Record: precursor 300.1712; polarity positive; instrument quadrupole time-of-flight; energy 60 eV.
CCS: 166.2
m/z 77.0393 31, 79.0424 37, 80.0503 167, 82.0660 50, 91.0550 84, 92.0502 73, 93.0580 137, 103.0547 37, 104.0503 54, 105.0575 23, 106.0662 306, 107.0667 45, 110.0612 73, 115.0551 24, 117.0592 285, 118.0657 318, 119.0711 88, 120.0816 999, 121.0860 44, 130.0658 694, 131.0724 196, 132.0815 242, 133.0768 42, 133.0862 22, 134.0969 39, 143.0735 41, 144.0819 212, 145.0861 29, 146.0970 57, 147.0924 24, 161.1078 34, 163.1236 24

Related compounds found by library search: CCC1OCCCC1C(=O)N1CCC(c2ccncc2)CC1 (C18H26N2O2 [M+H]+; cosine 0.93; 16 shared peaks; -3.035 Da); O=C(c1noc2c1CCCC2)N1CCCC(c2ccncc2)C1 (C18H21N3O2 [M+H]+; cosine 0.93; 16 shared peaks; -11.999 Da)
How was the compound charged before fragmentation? [M+H]+
Assigned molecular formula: C17H21N3O2
Functional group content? amide; pyridine; piperidine
Which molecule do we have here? 2-(3,5-dimethyl-1,2-oxazol-4-yl)-1-[4-(pyridin-4-yl)piperidin-1-yl]ethan-1-one
SMILES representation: Cc1noc(C)c1CC(=O)N1CCC(c2ccncc2)CC1
